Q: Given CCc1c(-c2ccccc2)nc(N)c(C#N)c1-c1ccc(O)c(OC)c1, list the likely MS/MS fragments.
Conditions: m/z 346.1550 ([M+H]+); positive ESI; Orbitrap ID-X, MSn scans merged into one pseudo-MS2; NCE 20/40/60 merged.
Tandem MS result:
'346.1547' '100' C21H20N3O2+ / '330.1235' '5' C20H16N3O2+ / '316.1080' '4' C19H14N3O2+ / '302.1288' '20' C19H16N3O+ / '288.1132' '28' C18H14N3O+ / '287.1055' '5' C20H15O2+ / '286.1340' '5' C19H16N3+ / '274.1340' '10' C18H16N3+ / '260.1181' '36' C17H14N3+ / '259.1104' '4' / '246.1025' '17' / '244.0869' '8' / '243.0917' '3' C17H11N2+ / '242.0838' '5' C17H10N2+ / '233.0948' '4' / '229.0761' '3' / '157.0759' '3' / '155.0602' '3' / '141.0446' '3' / '104.0493' '7'
